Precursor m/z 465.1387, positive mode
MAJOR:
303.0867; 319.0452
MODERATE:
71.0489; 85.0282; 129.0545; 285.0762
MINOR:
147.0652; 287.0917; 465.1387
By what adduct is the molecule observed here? [M+H]+. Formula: C22H24O11. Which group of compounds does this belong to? Organooxygen compounds / Carbohydrates and carbohydrate conjugates. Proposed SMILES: COc1cc(O)c2c(=O)cc(C3(O)C=CC(OC4OC(CO)C(O)C(O)C4O)C=C3)oc2c1. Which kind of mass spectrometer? Orbitrap ID-X. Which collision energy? NCE 15.
